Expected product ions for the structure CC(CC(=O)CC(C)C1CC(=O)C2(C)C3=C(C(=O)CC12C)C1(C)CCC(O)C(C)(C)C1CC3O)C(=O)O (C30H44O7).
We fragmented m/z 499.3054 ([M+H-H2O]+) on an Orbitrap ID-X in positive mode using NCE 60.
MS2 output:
above 30% of base peak at m/z 69.0336 [C4H5O+], 87.0443 [C4H7O2+], 93.0701 [C7H9+], 95.0857 [C7H11+], 109.1016 [C8H13+], 121.0652 [C8H9O+], 133.1014 [C10H13+], 139.0759 [C8H11O2+], 173.0971 [C12H13O+], 199.1129 [C14H15O+], 213.1284 [C15H17O+], 223.1137 [C16H15O+], 224.1200 [C16H16O+], 225.1288 [C16H17O+], 237.1292 [C17H17O+], 239.1448 [C17H19O+], 263.1439 [C19H19O+], 265.1603 [C19H21O+], 277.1602 [C20H21O+].
